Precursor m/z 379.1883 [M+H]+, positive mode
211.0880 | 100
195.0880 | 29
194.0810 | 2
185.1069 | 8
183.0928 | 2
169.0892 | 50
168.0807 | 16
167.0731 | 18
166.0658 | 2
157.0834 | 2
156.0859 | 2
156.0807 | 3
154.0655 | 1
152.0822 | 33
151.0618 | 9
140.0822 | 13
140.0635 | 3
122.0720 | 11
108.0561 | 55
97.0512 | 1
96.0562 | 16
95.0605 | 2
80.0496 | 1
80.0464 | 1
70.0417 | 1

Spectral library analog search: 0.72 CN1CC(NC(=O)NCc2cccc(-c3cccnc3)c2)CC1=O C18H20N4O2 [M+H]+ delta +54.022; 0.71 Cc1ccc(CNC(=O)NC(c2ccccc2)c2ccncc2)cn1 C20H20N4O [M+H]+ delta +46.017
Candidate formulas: C20H22N6O2 (+1.6 ppm), C24H26O4 (-5.5 ppm), C18H32Cl2N2O2 (-8.1 ppm), C21H27FO5 (-8.5 ppm); 82 CHNOPSFCl formulas within 10 ppm
Elemental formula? C20H22N6O2
What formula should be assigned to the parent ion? C20H23N6O2+
Fragment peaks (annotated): 211.0880 C13H11N2O+; 195.0880 C8H11N4O2+; 169.0892 C12H11N+; 168.0807 C12H10N+; 167.0731 C12H9N+; 152.0822 C7H10N3O+; 108.0561 C5H6N3+; 96.0562 C4H6N3+
What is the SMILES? O=C(NCc1ccc(-c2ccncc2)cc1)NCc1nnc2n1CCOCC2
MS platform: Bruker timsTOF Pro 2
CE: 60 eV
CCS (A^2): 189.0
